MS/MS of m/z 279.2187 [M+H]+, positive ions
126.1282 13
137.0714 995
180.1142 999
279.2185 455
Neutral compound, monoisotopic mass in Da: 278.2107. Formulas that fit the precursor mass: C15H26N4O (+2.7 ppm), C14H31ClN2O (-3.8 ppm), C14H30O5 (+7.5 ppm), C8H23FN10 (+8.3 ppm); 7 CHNOPSFCl formulas within 10 ppm. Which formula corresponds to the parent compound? C15H26N4O. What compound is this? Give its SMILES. Cc1nn(C)c(C)c1C(=O)NCCN1CCCCC1C. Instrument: Bruker timsTOF Pro 2. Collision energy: 20/40/60 eV combined. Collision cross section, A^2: 168.7.
